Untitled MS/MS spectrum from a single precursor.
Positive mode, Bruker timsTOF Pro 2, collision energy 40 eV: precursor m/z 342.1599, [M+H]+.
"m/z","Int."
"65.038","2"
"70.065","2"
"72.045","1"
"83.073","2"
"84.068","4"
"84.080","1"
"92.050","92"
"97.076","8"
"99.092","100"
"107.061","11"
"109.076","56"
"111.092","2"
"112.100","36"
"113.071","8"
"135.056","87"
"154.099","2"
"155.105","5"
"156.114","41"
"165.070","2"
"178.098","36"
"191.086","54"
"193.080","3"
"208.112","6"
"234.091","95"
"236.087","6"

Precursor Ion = C14H24N5O3S+
Formula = C14H23N5O3S
Name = 3-[2-(4-methanesulfonylpiperazin-1-yl)ethyl]-1-[(pyridin-2-yl)methyl]urea
Smiles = CS(=O)(=O)N1CCN(CCNC(=O)NCc2ccccn2)CC1
